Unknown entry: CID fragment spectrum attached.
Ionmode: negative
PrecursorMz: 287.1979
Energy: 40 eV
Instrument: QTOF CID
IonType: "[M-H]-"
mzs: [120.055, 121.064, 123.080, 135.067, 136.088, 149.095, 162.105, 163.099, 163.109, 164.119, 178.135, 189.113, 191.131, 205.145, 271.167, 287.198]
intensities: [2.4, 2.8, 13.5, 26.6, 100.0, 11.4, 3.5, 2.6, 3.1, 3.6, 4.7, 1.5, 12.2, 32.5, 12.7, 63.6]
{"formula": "C15H24N6", "smiles": "CC(C)c1nc(C2CCCCN2Cc2ccnn2C)n[nH]1", "name": "1-[(1-methyl-1H-pyrazol-5-yl)methyl]-2-[5-(propan-2-yl)-1H-1,2,4-triazol-3-yl]piperidine"}
